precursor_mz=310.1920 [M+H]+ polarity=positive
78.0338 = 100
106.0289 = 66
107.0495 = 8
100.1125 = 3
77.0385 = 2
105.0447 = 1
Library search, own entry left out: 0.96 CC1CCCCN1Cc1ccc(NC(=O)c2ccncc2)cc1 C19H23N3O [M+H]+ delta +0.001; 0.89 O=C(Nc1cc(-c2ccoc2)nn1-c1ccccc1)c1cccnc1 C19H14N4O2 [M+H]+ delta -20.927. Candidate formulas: C19H23N3O (+2.0 ppm), C11H27N5O3S (+4.1 ppm), C14H29FNO3P (-7.1 ppm), C15H29ClFNO2 (-7.6 ppm), C13H28ClN3O3 (+9.1 ppm); 16 CHNOPSFCl formulas within 10 ppm. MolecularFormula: C19H23N3O. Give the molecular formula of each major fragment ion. 106.0289 C6H4NO+, 78.0338 C5H4N+. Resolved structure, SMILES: CC1CCCCN1Cc1ccc(NC(=O)c2cccnc2)cc1. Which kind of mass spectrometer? Bruker timsTOF Pro 2. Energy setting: 60 eV. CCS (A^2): 185.1.
